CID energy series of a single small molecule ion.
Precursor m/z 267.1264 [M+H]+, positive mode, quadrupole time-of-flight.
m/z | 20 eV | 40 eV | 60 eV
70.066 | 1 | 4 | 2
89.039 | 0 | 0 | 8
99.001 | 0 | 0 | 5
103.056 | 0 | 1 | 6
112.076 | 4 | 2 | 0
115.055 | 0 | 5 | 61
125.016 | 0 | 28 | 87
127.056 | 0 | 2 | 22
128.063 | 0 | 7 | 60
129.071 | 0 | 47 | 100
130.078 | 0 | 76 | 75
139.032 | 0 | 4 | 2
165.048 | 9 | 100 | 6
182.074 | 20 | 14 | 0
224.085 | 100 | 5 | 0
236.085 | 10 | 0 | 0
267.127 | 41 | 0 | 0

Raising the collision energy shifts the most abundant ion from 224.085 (C12H15ClNO+) to 129.071 (C10H9+).
1. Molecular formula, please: C14H19ClN2O
2. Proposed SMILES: CNCCC(=O)N1CCCC1c1ccccc1Cl
3. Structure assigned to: 1-[2-(2-chlorophenyl)pyrrolidin-1-yl]-3-(methylamino)propan-1-one
